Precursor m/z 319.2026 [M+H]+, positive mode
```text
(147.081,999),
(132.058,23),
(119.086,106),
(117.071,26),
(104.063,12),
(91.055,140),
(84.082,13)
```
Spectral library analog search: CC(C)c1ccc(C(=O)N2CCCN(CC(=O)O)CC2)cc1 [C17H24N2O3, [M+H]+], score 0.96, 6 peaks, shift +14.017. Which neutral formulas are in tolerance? C16H31O4P (-2.1 ppm), C18H26N2O3 (+3.1 ppm), C13H24F2N6O (-8.3 ppm), C23H26O (-9.6 ppm); 18 CHNOPSFCl formulas within 10 ppm. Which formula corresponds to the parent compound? C18H26N2O3. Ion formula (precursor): C18H27N2O3+. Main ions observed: 147.081 C10H11O+, 119.086 C9H11+, 91.055 C7H7+. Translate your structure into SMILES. c1(C(C)C)ccc(C(=O)NC2CCN(C(=O)OCC)CC2)cc1. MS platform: Bruker timsTOF Pro 2. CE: 40 eV. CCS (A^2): 181.9.
